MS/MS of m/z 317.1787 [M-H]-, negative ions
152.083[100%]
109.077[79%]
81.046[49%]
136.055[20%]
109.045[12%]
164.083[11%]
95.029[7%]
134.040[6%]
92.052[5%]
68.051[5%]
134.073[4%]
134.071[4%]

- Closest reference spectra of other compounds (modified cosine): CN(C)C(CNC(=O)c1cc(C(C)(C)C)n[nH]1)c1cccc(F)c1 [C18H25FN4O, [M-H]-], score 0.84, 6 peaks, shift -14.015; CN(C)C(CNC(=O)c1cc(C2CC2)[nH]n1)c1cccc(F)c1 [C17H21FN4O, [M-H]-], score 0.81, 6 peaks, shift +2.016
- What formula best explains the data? C17H23FN4O
- Chemical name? N-[2-(dimethylamino)-2-(3-fluorophenyl)ethyl]-3-propyl-1H-pyrazole-5-carboxamide
- SMILES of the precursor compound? CCCc1cc(C(=O)NCC(c2cccc(F)c2)N(C)C)n[nH]1
- Instrument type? Bruker timsTOF Pro 2
- Energy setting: 40 eV
- CCS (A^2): 186.1
